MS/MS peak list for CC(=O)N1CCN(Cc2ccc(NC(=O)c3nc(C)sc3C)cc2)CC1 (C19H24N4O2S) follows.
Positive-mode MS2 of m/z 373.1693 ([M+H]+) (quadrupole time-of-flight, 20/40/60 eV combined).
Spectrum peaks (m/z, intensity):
high (30-100%): 140.017 245.075
mid (5-30%): 98.990 142.013 247.074
low (0-5%): 70.995
